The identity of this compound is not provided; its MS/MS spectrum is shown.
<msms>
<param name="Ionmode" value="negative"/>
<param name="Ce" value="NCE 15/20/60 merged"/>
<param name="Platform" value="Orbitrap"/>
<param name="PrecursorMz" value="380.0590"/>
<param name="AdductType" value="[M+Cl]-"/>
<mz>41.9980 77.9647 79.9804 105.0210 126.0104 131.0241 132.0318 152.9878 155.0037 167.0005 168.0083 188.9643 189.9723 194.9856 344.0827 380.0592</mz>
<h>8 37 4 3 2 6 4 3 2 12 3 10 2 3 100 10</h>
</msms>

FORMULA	C14H20ClN3O3S
SMILES	CC1CCCC(C)N1NC(=O)c1ccc(Cl)c(S(N)(=O)=O)c1
NAME	clopamide
